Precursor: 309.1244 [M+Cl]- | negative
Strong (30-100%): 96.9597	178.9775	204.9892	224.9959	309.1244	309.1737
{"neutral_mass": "274.1542", "candidate_formulas": "C10H19FN6O2 (-1.3 ppm), C13H18N6O (+2.9 ppm), C11H23N4O2P (-3.2 ppm); 7 CHNOPSFCl formulas within 5 ppm", "formula": "C13H18N6O", "smiles": "CC(C)(NC(N)=O)c1cn(CCc2cccnc2)nn1", "instrument": "Orbitrap ID-X", "collision_energy": "merged NCE 15/20/60"}
